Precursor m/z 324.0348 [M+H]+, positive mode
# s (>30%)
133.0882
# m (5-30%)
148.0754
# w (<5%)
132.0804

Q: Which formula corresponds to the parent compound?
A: C14H13NO4S2
Q: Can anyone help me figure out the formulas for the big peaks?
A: 133.0882 C9H11N+
Q: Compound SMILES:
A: C1CCN(S(=O)(=O)c2ccsc2C(=O)O)c2ccccc21
Q: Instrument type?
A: Orbitrap ID-X
Q: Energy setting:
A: 30% (normalized)
